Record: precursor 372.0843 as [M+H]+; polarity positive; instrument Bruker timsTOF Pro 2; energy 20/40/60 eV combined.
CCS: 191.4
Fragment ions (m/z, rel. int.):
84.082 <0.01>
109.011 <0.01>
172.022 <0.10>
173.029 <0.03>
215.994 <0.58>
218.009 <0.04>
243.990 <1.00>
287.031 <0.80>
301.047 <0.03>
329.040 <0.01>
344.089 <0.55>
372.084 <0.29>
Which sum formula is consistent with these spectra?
C18H17N3O2S2
Structure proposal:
CC1(C)C(=O)NCCN1C(=O)c1ccc(-c2nc3ccccc3s2)s1
What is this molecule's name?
4-[5-(1,3-benzothiazol-2-yl)thiophene-2-carbonyl]-3,3-dimethylpiperazin-2-one
